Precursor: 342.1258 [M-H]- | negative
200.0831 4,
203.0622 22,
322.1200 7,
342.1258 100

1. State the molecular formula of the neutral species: C18H18FN3O3
2. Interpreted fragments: 322.1200 C18H16N3O3-, 203.0622 C11H8FN2O-, 200.0831 C11H10N3O-
3. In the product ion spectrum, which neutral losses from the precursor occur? FH (hydrogen fluoride) to 322.1200
4. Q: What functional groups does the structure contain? amide; lactam; benzene ring; pyridine; aryl fluoride
5. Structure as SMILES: O=C(CC1CCCC(=O)N1)Nc1ccc(Oc2ccccc2F)nc1
6. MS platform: Orbitrap ID-X
7. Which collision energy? NCE 20
